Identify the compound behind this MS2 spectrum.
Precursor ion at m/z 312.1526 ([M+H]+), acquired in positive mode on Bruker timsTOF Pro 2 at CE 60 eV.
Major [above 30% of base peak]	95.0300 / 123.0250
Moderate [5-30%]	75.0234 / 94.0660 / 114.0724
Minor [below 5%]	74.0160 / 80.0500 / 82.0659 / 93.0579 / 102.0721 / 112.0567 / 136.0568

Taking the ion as [M+H]+, the neutral mass is 312.1526 - 1.0073 = 311.1453 Da.
10 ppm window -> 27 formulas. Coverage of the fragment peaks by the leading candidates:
C17H23ClFNO +0.3 ppm, 100%
C16H23FNO2P +0.9 ppm, 100%
C15H19F2N3O2 +2.5 ppm, 100%
C15H22FN3OS -4.6 ppm, 100%
C18H18FN3O +6.2 ppm, 100%
Spectrum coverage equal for C15H19F2N3O2 and C18H18FN3O. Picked C15H19F2N3O2, +2.5 ppm, RDBE 7.
So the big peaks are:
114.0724 C6H9FN+, loss of C9H11FN2O2
82.0659 C5H8N+, loss of C10H12F2N2O2
80.0500 C5H6N+, loss of C10H14F2N2O2
75.0234 C6H3+, loss of C9H17F2N3O2
Give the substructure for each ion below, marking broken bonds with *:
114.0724 *CC1CC(F)CN1C*
75.0234 *c1ccccc1*
The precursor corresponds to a C15H19F2N3O2 species with structure CN(CC1CC(F)CN1CC(N)=O)C(=O)c1ccccc1F.
